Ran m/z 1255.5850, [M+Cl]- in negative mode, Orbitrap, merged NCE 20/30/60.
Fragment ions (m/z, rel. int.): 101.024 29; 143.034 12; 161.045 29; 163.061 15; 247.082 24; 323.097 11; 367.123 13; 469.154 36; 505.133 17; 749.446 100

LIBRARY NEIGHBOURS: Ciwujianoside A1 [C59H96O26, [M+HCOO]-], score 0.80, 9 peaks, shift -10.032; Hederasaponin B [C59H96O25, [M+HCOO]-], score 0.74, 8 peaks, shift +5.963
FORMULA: C59H96O26
FRAGMENTS: 469.154 C18H29O14-; 367.123 C14H23O11-; 323.097 C12H19O10-; 247.082 C10H15O7-; 163.061 C6H11O5-; 161.045 C6H9O5-; 143.034 C6H7O4-; 101.024 C4H5O3-
CLASS: Prenol lipids / Terpene glycosides
NP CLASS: Terpenoids > Triterpenoids
GROUPS: ester, alcohol, glycoside, steroid-type tetracycle
SMILES: C=C(C)C1CCC2(C(=O)OC3OC(COC4OC(CO)C(OC5OC(C)C(O)C(O)C5O)C(O)C4O)C(O)C(O)C3O)CCC3(C)C(CCC4C5(C)CCC(OC6OCC(O)C(O)C6OC6OC(C)C(O)C(O)C6O)C(C)(CO)C5CCC43C)C12
NAME: Anemoside B4
MAIN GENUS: Pulsatilla
